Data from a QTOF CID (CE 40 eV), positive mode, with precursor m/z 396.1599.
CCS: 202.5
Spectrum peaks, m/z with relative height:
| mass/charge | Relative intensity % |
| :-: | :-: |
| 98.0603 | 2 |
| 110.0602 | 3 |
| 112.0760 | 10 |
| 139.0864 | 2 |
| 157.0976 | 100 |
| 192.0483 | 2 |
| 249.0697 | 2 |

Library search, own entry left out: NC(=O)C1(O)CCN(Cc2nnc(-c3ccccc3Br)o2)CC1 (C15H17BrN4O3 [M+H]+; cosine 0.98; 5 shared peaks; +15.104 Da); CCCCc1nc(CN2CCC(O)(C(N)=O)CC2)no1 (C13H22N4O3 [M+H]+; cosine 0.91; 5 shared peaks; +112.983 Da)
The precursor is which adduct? [M+H]+
Which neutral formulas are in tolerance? C14H21F4N7S (+2.8 ppm), C18H25N3O5S (+2.9 ppm), C10H21F4N7O5 (-3.6 ppm), C15H21N7O6 (-6.9 ppm), C21H19F2N5O (-8.0 ppm); 113 CHNOPSFCl formulas within 10 ppm
Q: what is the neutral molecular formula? C18H25N3O5S
Interpreted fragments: 157.0976 C7H13N2O2+, 112.0760 C6H10NO+, 110.0602 C6H8NO+
Q: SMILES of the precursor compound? COC(=O)c1c(NC(=O)CN2CCC(O)(C(N)=O)CC2)sc2c1CCCC2
